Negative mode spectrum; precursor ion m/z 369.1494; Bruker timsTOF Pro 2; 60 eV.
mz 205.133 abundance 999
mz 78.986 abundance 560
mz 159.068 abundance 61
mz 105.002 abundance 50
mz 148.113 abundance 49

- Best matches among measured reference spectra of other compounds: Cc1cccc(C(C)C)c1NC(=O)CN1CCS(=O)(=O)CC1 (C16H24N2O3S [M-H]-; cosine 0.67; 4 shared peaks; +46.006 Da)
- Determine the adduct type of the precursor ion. [M+HCOO]-
- Candidate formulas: C16H24N2O3S (+1.3 ppm), C17H25O4P (+6.6 ppm), C13H26Cl2N4O (+8.7 ppm); 40 CHNOPSFCl formulas within 10 ppm
- Formula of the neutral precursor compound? C16H24N2O3S
- Give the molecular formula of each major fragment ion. 205.133 C12H17N2O-, 148.113 C10H14N-, 105.002 C3H5O2S-, 78.986 CH3O2S-
- Rings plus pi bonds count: 6
- Which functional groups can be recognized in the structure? amide, sulfone, tertiary amine, benzene ring
- SMILES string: C1CS(=O)(=O)CCN1CC(=O)NC(C)c1ccc(C)c(C)c1
